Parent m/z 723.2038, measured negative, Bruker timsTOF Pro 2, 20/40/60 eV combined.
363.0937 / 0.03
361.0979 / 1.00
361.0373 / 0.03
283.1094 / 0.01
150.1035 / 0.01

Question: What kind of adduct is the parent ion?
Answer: [2M-H]-
Question: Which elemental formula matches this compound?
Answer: C16H18N4O4S
Question: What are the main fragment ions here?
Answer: 361.0979 C16H17N4O4S-
Question: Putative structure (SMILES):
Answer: O=c1oc2cc(S(=O)(=O)Nc3cnc(C(C)(C)C)nc3)ccc2n1C
